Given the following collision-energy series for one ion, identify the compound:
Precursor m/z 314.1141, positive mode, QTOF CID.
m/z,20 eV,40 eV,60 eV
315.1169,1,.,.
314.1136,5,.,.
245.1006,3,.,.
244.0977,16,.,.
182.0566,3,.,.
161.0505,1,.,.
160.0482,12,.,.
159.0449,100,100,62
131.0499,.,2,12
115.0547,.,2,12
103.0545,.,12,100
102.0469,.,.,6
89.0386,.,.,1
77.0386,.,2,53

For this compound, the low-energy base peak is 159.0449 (C10H7O2+) and the high-energy base peak is 103.0545 (C8H7+).
Adduct: [M+H]+
Fragments: 244.0977 C14H14NO3+, 159.0449 C10H7O2+, 131.0499 C9H7O+, 115.0547 C9H7+, 103.0545 C8H7+, 77.0386 C6H5+
Formula: C16H15N3O4
Smiles: Cc1c(C(=O)N2CCOCC2c2ncon2)oc2ccccc12
